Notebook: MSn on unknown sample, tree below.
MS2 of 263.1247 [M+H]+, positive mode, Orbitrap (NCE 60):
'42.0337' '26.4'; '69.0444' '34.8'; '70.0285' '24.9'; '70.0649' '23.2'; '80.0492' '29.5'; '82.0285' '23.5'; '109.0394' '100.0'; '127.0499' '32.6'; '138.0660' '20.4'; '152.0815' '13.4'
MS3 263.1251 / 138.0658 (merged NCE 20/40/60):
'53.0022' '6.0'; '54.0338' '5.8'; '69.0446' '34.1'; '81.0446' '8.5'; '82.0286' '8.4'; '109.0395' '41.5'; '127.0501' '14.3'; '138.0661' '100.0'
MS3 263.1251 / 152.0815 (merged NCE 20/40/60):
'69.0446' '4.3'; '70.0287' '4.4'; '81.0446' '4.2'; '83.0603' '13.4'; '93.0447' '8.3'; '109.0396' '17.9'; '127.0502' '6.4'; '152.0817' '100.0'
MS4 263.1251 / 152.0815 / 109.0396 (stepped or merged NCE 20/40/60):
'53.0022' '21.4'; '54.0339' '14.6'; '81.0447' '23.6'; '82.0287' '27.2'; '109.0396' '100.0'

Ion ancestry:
C11H15N6O2+, minus C5H7N3O gives C6H8N3O+
C11H15N6O2+, minus C4H5N3O gives C7H10N3O+, minus C2H5N gives C5H5N2O+
Question: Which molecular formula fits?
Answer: C11H14N6O2
Question: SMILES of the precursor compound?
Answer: COc1ccnc(N2CC(O)(c3cnnn3C)C2)n1
